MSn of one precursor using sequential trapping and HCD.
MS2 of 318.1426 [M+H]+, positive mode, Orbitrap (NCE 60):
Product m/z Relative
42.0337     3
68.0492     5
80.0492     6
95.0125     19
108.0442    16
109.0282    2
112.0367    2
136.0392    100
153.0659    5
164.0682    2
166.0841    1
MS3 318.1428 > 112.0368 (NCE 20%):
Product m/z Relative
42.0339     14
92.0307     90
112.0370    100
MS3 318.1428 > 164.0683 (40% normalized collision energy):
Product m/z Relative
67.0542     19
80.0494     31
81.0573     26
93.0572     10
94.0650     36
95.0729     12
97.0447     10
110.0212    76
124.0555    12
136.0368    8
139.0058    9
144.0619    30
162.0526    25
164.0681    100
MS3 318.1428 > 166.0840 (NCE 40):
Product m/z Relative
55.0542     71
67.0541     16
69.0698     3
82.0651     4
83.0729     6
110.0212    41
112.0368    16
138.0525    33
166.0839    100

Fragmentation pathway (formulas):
C14H19F3N3O2+ -(C11H14N2O2)-> C3H5F3N+
C14H19F3N3O2+ -(C7H10N2O2)-> C7H9F3N+
C14H19F3N3O2+ -(C7H8N2O2)-> C7H11F3N+
Which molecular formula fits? C14H18F3N3O2. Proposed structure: Cn1cc(C(=O)NC2CCN(CC(F)(F)F)CC2)ccc1=O.
